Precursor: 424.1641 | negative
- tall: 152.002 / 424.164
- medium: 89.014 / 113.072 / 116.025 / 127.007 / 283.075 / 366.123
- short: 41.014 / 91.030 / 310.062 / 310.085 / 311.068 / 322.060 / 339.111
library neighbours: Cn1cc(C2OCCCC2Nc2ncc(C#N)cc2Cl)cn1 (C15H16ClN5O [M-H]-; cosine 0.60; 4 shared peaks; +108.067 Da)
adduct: [M-H]-
formula: C21H24ClN7O
fragments: 366.123 C18H17ClN7-; 127.007 C5H4ClN2-; 91.030 C5H3N2-; 89.014 C5HN2-
name: Vps34-IN-1
smiles: CC(C)(O)CNc1ncc(-c2ccnc(Nc3ccnc(Cl)c3)n2)c(CC2CC2)n1
instrument: Orbitrap ID-X, MSn scans merged into one pseudo-MS2
collision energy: NCE 20/40/45/60 merged
